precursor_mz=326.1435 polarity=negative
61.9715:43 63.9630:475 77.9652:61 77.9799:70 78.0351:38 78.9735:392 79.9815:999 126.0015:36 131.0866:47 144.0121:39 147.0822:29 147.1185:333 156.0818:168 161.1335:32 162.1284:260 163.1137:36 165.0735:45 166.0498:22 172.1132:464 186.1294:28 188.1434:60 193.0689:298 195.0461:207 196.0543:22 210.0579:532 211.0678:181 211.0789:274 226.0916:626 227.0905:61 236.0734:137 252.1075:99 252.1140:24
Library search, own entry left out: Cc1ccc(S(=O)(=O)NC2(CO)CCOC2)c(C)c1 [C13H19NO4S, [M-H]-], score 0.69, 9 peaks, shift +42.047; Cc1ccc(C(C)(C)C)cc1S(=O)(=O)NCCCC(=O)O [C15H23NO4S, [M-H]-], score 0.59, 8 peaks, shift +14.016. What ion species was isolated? [M-H]-. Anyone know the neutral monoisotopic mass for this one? 327.1504. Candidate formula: C16H25NO4S. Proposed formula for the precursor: C16H24NO4S-. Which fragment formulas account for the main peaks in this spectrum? 226.0916 C11H16NO2S-; 210.0579 C10H12NO2S-; 79.9815 H2NO2S-. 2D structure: Cc1ccc(C(C)(C)C)cc1S(=O)(=O)NC1CC(O)C(O)C1. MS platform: Bruker timsTOF Pro 2. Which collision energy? 60 eV. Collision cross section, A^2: 181.6.
